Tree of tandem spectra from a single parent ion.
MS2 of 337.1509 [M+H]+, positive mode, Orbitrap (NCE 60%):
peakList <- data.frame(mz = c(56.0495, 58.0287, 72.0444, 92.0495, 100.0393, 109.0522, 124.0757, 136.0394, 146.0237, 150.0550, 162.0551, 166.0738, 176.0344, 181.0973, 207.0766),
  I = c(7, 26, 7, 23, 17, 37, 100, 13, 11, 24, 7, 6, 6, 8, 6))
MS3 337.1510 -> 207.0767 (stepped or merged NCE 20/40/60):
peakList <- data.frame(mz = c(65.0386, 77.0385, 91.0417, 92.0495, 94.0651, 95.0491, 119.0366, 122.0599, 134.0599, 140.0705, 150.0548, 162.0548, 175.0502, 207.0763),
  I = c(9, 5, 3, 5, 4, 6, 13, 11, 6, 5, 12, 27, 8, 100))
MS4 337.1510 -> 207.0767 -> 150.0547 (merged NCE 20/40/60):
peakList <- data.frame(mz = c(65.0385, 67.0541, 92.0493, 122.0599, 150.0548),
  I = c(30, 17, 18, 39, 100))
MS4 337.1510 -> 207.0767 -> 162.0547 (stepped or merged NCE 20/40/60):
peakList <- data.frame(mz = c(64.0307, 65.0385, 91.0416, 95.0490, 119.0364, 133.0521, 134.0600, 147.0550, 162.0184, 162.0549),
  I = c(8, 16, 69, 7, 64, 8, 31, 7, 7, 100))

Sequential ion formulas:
C15H21N4O5+ -(C5H10N2O2)-> C10H11N2O3+ -(C2H3NO)-> C8H8NO2+
C15H21N4O5+ -(C5H10N2O2)-> C10H11N2O3+ -(CH3NO)-> C9H8NO2+
1. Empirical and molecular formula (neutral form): C15H20N4O5
2. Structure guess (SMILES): c1(NC(=O)CNC(=O)CNC(C)=O)cc(C(=O)NC)ccc1OC
